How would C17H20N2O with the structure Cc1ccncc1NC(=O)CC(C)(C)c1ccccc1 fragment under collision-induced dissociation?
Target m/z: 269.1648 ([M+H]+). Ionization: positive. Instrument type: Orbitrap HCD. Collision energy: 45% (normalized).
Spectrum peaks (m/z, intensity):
[109.076,100] C6H9N2+; [110.060,4]; [119.085,7] C9H11+; [135.055,8] C7H7N2O+; [149.071,3] C8H9N2O+; [151.086,5] C8H11N2O+; [269.165,7] C17H21N2O+
